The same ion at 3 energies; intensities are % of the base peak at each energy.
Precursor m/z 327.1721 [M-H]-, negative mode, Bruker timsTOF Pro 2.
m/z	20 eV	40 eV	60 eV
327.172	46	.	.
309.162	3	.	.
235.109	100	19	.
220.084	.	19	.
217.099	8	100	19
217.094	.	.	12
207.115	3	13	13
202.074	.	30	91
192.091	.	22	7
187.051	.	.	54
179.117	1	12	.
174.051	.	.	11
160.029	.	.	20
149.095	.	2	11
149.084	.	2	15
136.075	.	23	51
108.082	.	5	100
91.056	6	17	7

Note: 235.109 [C12H15N2O3-] is the top peak at low CE, replaced by 108.082 [C7H10N-] once the energy is high.
Q: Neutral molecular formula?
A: C19H24N2O3
Q: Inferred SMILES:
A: CC(C)c1cc(C(=O)N(C)CC(O)Cc2ccccc2)cc(O)n1
Q: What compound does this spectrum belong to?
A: 2-hydroxy-N-(2-hydroxy-3-phenylpropyl)-N-methyl-6-(propan-2-yl)pyridine-4-carboxamide
